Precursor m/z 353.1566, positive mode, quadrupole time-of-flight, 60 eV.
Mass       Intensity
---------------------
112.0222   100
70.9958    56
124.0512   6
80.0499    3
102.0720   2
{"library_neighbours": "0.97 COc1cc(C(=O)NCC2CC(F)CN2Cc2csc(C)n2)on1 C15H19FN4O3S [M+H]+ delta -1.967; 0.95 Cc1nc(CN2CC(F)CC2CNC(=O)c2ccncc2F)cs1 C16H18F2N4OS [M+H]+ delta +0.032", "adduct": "[M+H]+", "formula": "C15H21FN6OS", "fragments": "124.0512 C5H6N3O+", "smiles": "Cc1nc(CN2CC(F)CC2CNC(=O)Nc2cnn(C)c2)cs1"}
